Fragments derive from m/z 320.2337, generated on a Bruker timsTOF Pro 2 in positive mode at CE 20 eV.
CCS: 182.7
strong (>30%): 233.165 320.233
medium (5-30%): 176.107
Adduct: [M+H]+
Formula: C18H29N3O2
Smiles: CCc1nc(C(C)C)ccc1C(=O)N(C)CCN1CCOCC1
